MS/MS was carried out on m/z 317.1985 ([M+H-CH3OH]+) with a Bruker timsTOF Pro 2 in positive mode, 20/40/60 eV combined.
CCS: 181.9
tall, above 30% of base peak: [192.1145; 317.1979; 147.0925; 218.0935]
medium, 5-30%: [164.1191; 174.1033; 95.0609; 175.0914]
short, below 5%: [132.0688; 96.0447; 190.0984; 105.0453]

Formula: C18H28N4O3
Groups: amide, alcohol, methoxy, tertiary amine, pyridine, piperazine, pyrrolidine
Smiles: COC1CC(CO)N(CCC(=O)N2CCN(c3ccccn3)CC2)C1
